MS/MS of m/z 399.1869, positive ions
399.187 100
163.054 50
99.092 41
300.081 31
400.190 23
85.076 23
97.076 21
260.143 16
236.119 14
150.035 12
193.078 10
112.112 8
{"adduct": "[M+H]+", "neutral_mass": "398.1788", "candidate_formulas": "C18H27FN4O3S (+2.1 ppm), C15H26ClF3N6O (-3.1 ppm), C12H28Cl2N10O (-7.1 ppm), C14H30N4O7S (-9.8 ppm); 102 CHNOPSFCl formulas within 10 ppm", "formula": "C18H27FN4O3S", "precursor_ion": "C18H28FN4O3S+", "rdbe": "7", "groups": "amide, tertiary amine, sulfonamide, benzene ring, piperazine, aryl fluoride", "smiles": "O=C(CN1CCN(S(=O)(=O)N2CCCCCC2)CC1)Nc1ccc(F)cc1", "instrument": "Bruker timsTOF Pro 2", "collision_energy": "stepped 20/40/60 eV", "ccs": "200.2"}
